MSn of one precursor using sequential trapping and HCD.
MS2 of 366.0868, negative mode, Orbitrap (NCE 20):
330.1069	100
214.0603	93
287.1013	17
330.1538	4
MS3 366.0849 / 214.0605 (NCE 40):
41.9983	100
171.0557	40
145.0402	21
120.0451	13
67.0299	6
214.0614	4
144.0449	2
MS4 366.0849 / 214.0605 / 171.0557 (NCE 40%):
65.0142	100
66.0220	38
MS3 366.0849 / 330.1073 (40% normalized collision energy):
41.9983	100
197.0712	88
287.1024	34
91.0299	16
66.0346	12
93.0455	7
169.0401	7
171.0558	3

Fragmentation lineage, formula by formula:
C16H17ClN3O5-, minus ClH gives C16H16N3O5-
1. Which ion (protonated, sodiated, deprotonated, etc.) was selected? [M+Cl]-
2. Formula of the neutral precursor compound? C16H17N3O5
3. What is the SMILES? n1c(NC(=O)c2ccccc2)ccn(C2CC(O)C(CO)O2)c1=O
4. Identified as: N4-Benzoyl-2'-deoxycytidine
